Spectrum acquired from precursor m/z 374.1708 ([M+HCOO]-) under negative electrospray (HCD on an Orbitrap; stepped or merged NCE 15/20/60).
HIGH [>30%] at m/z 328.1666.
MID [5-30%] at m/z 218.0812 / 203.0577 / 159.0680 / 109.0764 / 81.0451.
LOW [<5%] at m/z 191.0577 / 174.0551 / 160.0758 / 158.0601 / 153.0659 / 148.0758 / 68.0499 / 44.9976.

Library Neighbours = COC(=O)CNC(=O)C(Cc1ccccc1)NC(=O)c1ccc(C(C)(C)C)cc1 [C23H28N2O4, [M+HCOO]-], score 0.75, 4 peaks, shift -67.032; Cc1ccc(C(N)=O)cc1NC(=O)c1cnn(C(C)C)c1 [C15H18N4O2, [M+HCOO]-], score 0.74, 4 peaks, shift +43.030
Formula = C18H23N3O3
Rdbe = 9
Groups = ester; ketone; methoxy; pyrazole
Smiles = CCn1cc(C2C(C(=O)OC)=C(C)NC3=C2C(=O)CCC3)c(C)n1
